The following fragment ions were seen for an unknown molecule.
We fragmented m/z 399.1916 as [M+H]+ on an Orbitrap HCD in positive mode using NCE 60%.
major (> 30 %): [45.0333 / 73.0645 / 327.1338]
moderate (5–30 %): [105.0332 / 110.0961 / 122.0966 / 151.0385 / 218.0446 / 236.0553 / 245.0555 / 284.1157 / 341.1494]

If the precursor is [M+H]+, then M = 399.1916 - 1.0073 = 398.1843 Da.
Mass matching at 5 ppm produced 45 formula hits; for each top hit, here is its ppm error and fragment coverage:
C22H26N2O5 +0.4 ppm, 100%
C20H28F2N2O2S +0.9 ppm, 100%
C15H26N8O3S -1.3 ppm, 100%
C17H27ClN6O3 +2.5 ppm, 100%
Rather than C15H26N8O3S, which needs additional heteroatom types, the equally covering C22H26N2O5 is selected (+0.4 ppm, RDBE 11).
So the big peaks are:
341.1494 C19H21N2O4+, loss of C3H6O
327.1338 C18H19N2O4+, loss of C4H8O
284.1157 C16H16N2O3+, loss of C6H11O2
245.0555 C12H9N2O4+, loss of C10H18O
73.0645 C4H9O+, loss of C18H18N2O4
45.0333 C2H5O+, loss of C20H22N2O4
Spectrum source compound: C1CCC(c2nc3oc4cc(OC)ccc4c(=O)c3c(=O)n2CCCOC)CC1, C22H26N2O5.
